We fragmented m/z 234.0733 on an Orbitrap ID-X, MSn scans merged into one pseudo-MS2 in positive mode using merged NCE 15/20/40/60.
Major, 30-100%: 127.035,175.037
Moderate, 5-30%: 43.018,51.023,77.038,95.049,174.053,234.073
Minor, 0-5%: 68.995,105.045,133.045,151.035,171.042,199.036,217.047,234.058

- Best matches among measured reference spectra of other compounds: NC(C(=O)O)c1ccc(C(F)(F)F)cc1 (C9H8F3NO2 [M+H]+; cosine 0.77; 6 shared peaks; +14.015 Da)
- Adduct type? [M+H]+
- Candidate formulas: C8H7N7O2 (-0.4 ppm), C10H10F3NO2 (-1.5 ppm), C5H11ClF3N5 (+2.2 ppm); 5 CHNOPSFCl formulas within 5 ppm
- Formula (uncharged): C10H10F3NO2
- Structure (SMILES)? NC(CC(=O)O)c1ccc(C(F)(F)F)cc1
